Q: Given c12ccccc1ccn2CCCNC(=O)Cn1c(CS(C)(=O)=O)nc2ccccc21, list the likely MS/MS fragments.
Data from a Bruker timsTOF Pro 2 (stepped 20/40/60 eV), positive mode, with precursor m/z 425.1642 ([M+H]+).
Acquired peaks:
	425.1665	999 "C22H25N4O3S+"
	345.1726	79 "C21H21N4O+"
	230.1295	63 "C13H16N3O+"
	216.1141	191 "C12H14N3O+"
	203.1062	238
	188.0829	90 "C10H10N3O+"
	173.0747	60
	146.0847	557 "C9H10N2+"
	145.0770	83 "C9H9N2+"
	144.0815	21 "C10H10N+"
	133.0769	126 "C8H9N2+"
	131.0615	129 "C8H7N2+"
Ion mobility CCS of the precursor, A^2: 194.1
